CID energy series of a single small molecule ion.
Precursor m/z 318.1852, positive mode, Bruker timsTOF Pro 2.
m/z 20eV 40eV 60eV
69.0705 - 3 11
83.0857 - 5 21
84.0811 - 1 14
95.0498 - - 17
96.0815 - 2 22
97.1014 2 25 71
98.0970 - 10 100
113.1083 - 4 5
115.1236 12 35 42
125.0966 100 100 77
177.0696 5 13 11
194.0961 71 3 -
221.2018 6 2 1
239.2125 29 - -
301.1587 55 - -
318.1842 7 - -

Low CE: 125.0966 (C8H13O+) most intense. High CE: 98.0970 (C6H12N+) most intense.
1. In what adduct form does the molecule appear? [M+H]+
2. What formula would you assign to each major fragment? 301.1587 C14H25N2O3S+, 239.2125 C14H27N2O+, 125.0966 C8H13O+, 115.1236 C6H15N2+, 98.0970 C6H12N+, 97.1014 C7H13+, 96.0815 C6H10N+, 95.0498 C6H7O+
3. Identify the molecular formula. C14H27N3O3S
4. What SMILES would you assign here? CC1(C)C(C(=O)N2CCCC(CNS(N)(=O)=O)C2)C1(C)C
